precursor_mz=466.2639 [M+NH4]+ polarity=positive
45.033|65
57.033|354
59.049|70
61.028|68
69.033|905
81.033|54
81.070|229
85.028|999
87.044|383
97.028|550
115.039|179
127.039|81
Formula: C21H36O10
Fragments: 127.039 C6H7O3+, 115.039 C5H7O3+, 97.028 C5H5O2+, 87.044 C4H7O2+, 85.028 C4H5O2+, 81.070 C6H9+, 69.033 C4H5O+, 57.033 C3H5O+
Groups: alcohol; glycoside
Smiles: CC1(C)C2CCC(COC3OC(COC4OCC(O)(CO)C4O)C(O)C(O)C3O)C1C2
Instrument: Orbitrap ID-X
Collision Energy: NCE 60
